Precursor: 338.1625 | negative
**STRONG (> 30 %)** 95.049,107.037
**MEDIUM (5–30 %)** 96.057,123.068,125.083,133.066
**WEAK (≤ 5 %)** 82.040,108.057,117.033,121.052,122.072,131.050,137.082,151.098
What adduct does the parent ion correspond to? [M-H]-
Formula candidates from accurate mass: C18H21N5O2 (+0.7 ppm), C15H30FNO2S2 (-1.2 ppm), C15H25ClF3N3 (+2.6 ppm); 32 CHNOPSFCl formulas within 10 ppm
Chemical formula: C18H21N5O2
Ion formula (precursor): C18H20N5O2-
Annotated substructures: amide, tertiary amine, benzene ring, furan
Report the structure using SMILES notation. Cc1c(CNC(=O)C2Cn3c(C)nnc3CN2C)oc2ccccc12
What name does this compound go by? 3,7-dimethyl-N-[(3-methyl-1-benzofuran-2-yl)methyl]-5H,6H,7H,8H-[1,2,4]triazolo[4,3-a]pyrazine-6-carboxamide
Which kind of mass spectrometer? Bruker timsTOF Pro 2
CE: 60 eV
Collision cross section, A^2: 185.7
